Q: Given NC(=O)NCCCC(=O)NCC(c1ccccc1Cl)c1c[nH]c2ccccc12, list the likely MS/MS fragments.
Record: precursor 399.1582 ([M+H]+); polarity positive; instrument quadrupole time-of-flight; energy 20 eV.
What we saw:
High | 254.0734 [C16H13ClN+]	382.1315 [C21H21ClN3O2+]	265.0737 [C13H14ClN2O2+]
Mid | 154.0421 [C8H9ClN+]
Low | 297.0794 [C17H14ClN2O+]	339.1256 [C20H20ClN2O+]	356.1527 [C20H23ClN3O+]	86.0598 [C4H8NO+]
